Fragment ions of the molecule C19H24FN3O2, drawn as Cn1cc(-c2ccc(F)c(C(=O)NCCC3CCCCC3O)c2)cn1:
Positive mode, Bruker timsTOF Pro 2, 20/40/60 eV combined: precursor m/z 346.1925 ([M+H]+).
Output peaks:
67.0549 2
107.0295 2
109.1016 4
121.0453 2
134.0404 10
148.0560 10
155.0608 3
160.0436 5
174.0590 2
175.0668 14
177.0825 6
203.0619 100
220.0883 14
232.0884 7
328.1822 31
